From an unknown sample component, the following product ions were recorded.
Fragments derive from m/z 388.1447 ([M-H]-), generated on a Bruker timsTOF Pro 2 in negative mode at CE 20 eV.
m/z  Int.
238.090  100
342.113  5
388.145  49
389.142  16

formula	C18H23N5O3S
smiles	Cc1ccc(S(=O)(=O)NC(CC(C)C)c2nc(-c3ccn(C)n3)no2)cc1
name	4-methyl-N-{3-methyl-1-[3-(1-methyl-1H-pyrazol-3-yl)-1,2,4-oxadiazol-5-yl]butyl}benzene-1-sulfonamide
